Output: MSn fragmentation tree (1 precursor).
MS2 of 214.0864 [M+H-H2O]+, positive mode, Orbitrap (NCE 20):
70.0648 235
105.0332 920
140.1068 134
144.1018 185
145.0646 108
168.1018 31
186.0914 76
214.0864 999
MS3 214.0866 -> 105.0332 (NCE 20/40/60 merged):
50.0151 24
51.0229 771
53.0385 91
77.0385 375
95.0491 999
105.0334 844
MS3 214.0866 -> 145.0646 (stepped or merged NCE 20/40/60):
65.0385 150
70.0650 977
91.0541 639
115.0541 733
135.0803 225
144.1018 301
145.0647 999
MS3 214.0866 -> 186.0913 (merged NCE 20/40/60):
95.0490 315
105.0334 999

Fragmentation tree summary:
C13H12NO2+ -(C6H7NO)-> C7H5O+
C13H12NO2+ -(C3H3NO)-> C10H9O+
C13H12NO2+ -(CO)-> C12H12NO+
Q: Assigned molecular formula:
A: C13H13NO3
Q: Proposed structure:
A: O=C(c1ccccc1)N1CC2CC1(C(=O)O)C2
Q: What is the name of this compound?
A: 2-benzoyl-2-azabicyclo[2.1.1]hexane-1-carboxylic acid
